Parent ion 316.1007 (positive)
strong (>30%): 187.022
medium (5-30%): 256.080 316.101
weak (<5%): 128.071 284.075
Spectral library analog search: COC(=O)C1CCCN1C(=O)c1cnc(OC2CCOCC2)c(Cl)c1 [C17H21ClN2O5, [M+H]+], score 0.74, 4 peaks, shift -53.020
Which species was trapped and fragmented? [M+H]+
Possible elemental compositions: C11H16F3NO6 (+1.4 ppm), C17H17NO3S (+1.6 ppm), C9H15F6NO4 (+9.2 ppm), C13H19ClN3O2P (+9.8 ppm); 50 CHNOPSFCl formulas within 10 ppm
Formula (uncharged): C17H17NO3S
MS2 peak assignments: 256.080 C15H14NOS+, 187.022 C11H7OS+, 128.071 C6H10NO2+
Q: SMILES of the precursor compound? COC(=O)C1CCCN1C(=O)c1cc(-c2ccccc2)cs1
Identified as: methyl 1-(4-phenylthiophene-2-carbonyl)pyrrolidine-2-carboxylate
Which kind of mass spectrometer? Bruker timsTOF Pro 2
CE: 20 eV
CCS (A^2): 174.4
